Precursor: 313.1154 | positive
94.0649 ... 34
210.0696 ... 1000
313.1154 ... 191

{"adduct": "[M+H]+", "formula": "C13H20N4OS2", "fragments": "210.0696 C9H12N3OS+, 94.0649 C6H8N+", "groups": "amide; thioether; piperidine", "smiles": "Cc1nnc(N2CCCC(C(=O)N3CCSCC3)C2)s1", "instrument": "Orbitrap ID-X", "collision_energy": "NCE 30%"}
